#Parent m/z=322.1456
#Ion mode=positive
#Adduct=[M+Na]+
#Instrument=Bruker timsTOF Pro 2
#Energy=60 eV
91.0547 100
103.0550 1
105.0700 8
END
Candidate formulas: C15H25NO3S (+2.9 ppm), C11H24F2N3O2P (-3.5 ppm), C13H27F2NS2 (+3.6 ppm), C14H28Cl2FN (-6.4 ppm), C10H23F2N5OS (-9.2 ppm); 19 CHNOPSFCl formulas within 10 ppm. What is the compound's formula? C15H25NO3S. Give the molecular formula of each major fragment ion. 105.0700 C8H9+; 91.0547 C7H7+. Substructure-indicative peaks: 91.0547 = benzyl/tropylium. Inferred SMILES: COC(C)CS(=O)(=O)N(C)C(c1ccccc1)C(C)C.
